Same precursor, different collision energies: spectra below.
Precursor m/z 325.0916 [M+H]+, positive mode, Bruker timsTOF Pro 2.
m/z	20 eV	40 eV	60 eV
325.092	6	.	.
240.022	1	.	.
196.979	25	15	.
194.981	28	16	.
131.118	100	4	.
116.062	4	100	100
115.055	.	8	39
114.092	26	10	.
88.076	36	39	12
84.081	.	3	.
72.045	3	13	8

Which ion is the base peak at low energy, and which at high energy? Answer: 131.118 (C6H15N2O+) and 116.062 (C9H8+), respectively.
FORMULA	C15H21BrN2O
SMILES	CC(CC(=O)N(C)C)NC1CCc2c(Br)cccc21
